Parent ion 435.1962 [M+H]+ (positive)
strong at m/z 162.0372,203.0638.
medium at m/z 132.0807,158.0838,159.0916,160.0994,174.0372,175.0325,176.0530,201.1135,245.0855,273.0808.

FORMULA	C23H26N6OS
GROUPS	amide; aniline nitrogen; thioether; benzene ring; piperazine
SMILES	Cc1ccc(N2CCn3c(SCC(=O)N4CCN(c5ccccc5)CC4)nnc32)cc1
INSTRUMENT	Orbitrap ID-X
COLLISION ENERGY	NCE 60
